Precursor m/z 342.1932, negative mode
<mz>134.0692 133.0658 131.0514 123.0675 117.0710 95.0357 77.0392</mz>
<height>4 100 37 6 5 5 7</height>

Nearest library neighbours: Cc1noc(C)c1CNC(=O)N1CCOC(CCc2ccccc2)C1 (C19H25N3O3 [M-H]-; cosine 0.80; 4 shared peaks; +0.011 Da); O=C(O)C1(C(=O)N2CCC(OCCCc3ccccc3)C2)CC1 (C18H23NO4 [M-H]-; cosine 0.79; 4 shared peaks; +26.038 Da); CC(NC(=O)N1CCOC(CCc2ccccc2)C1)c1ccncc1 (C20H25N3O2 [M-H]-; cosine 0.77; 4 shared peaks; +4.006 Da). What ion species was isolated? [M-H]-. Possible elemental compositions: C18H25N5O2 (-1.0 ppm), C17H29NO6 (+2.9 ppm), C15H26FN5O3 (-4.3 ppm), C12H27F2N5O4 (-7.7 ppm); 27 CHNOPSFCl formulas within 10 ppm. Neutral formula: C18H25N5O2. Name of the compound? N-[(4-ethyl-4H-1,2,4-triazol-3-yl)methyl]-2-(2-phenylethyl)morpholine-4-carboxamide. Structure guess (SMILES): CCn1cnnc1CNC(=O)N1CCOC(CCc2ccccc2)C1. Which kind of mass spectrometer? Bruker timsTOF Pro 2. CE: 40 eV. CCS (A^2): 189.0.
